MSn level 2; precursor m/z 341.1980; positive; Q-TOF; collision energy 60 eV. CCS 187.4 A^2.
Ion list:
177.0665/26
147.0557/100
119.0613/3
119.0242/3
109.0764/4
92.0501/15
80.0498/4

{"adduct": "[M+H]+", "neutral_mass": "340.1899", "fragments": "177.0665 C9H9N2O2+; 147.0557 C8H7N2O+; 92.0501 C6H6N+", "formula": "C19H24N4O2", "smiles": "CC(C)CN(Cc1ccccn1)C(=O)Nc1cnc2c(c1)COCC2"}
